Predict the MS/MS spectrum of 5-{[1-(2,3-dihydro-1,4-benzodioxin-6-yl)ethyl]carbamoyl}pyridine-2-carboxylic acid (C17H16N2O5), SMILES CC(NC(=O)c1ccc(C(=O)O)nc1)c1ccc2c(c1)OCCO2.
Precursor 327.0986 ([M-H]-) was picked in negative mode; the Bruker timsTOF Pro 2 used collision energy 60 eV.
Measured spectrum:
over 30%	78.036 [C5H4N-] / 134.024 [C7H4NO2-] / 135.045 [C8H7O2-]
5 to 30%	106.030 [C6H4NO-] / 107.014 [C6H3O2-] / 109.030 [C6H5O2-] / 133.016 / 134.037 [C8H6O2-] / 149.047 / 161.011 [C8H3NO3-] / 183.056 / 196.040 / 211.051 / 212.059 / 239.046 [C13H7N2O3-] / 240.053 [C13H8N2O3-]
Collision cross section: 182.5
